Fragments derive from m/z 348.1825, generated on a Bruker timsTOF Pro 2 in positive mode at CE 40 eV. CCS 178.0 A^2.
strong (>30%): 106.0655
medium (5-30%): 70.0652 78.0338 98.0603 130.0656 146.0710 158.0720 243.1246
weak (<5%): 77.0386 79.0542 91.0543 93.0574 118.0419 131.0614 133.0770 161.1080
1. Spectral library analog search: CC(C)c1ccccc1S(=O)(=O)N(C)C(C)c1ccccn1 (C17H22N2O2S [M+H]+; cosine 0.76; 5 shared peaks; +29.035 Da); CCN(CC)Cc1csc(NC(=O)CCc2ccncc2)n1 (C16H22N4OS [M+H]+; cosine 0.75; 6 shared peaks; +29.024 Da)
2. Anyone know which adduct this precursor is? [M+H]+
3. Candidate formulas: C20H21N5O (+1.8 ppm), C16H29NO5S (-4.1 ppm), C15H27FN3O3P (-6.3 ppm), C18H31Cl2NO (-8.8 ppm); 39 CHNOPSFCl formulas within 10 ppm
4. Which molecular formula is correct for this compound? C20H21N5O
5. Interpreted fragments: 243.1246 C13H15N4O+; 158.0720 C9H8N3+; 146.0710 C8H8N3+; 130.0656 C9H8N+; 106.0655 C7H8N+; 98.0603 C5H8NO+; 78.0338 C5H4N+; 70.0652 C4H8N+
6. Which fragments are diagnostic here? 77.0386 = phenyl
7. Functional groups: amide, benzene ring, pyridine
8. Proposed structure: CC(c1cccnc1)N(C(=O)Cn1cc(-c2ccccc2)nn1)C1CC1
